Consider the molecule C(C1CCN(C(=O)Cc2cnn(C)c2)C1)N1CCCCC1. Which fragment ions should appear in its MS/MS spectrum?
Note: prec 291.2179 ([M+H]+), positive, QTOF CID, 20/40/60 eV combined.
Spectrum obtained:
70.065 (22, C4H8N+), 84.081 (109, C5H10N+), 95.061 (312, C5H7N2+), 98.097 (541, C6H12N+), 123.055 (47, C6H7N2O+), 169.170 (73, C10H21N2+), 291.219 (999, C16H27N4O+)
Collision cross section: 163.7
